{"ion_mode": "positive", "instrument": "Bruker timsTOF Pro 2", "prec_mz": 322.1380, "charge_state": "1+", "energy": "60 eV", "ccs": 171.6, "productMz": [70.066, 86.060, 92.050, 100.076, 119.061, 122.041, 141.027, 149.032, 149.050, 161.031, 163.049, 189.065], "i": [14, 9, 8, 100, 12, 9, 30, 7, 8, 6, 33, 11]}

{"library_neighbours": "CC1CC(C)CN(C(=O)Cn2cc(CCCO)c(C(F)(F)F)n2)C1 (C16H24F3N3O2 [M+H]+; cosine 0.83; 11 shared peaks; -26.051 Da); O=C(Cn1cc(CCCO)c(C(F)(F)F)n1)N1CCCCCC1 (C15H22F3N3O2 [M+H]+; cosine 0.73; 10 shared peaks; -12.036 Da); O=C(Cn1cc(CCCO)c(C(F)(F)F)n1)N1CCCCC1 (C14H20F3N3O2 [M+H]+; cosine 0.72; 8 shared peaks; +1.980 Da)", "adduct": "[M+H]+", "formula": "C13H18F3N3O3", "fragments": "189.065 C10H9N2O2+; 163.049 C6H6F3N2+; 161.031 C6H4F3N2+; 149.032 C5H4F3N2+; 100.076 C5H10NO+; 92.050 C6H6N+; 86.060 C4H8NO+; 70.066 C4H8N+", "groups": "amide, alcohol, morpholine, pyrazole, trifluoromethyl", "smiles": "O=C(Cn1cc(CCCO)c(C(F)(F)F)n1)N1CCOCC1"}
